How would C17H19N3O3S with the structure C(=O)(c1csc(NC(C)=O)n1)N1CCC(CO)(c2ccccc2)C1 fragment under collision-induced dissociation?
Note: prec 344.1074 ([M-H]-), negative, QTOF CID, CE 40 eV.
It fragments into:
142.008 [999] C4H4N3OS-
141.012 [829] C5H5N2OS-
314.099 [633] C16H16N3O2S-
272.087 [433] C14H14N3OS-
107.025 [266]
99.002 [223] C3H3N2S-
83.025 [165]
184.018 [131] C6H6N3O2S-
CCS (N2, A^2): 182.5
